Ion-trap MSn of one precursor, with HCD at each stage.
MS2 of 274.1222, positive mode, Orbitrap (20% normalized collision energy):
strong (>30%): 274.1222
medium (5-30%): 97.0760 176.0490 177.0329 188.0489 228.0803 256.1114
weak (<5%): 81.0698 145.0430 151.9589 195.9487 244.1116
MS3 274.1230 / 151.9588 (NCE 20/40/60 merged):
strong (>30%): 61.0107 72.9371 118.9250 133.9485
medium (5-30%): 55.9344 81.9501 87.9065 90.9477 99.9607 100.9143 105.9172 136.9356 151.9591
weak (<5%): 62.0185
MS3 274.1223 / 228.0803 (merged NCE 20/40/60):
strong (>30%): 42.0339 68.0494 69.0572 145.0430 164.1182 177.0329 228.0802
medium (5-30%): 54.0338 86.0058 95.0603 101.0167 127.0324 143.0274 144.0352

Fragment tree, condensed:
C11H20N3O3S+, minus C2H6O gives C9H14N3O2S+
{"adduct": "[M+H]+", "formula": "C11H19N3O3S", "smiles": "Cc1nc(S(=O)(=O)N2CCCC2CCO)cn1C"}
